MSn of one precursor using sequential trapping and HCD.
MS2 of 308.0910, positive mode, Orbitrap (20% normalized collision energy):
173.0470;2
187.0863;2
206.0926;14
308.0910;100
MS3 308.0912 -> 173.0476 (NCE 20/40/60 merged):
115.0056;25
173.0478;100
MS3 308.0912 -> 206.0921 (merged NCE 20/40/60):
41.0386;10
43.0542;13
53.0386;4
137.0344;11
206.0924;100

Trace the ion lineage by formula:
C13H15ClN5O2+ -(C3H3ClN2)-> C10H12N3O2+
1. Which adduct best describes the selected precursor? [M+H]+
2. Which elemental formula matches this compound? C13H14ClN5O2
3. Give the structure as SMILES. Cn1nc(C(=O)N2CC(Cn3cc(Cl)cn3)C2)ccc1=O
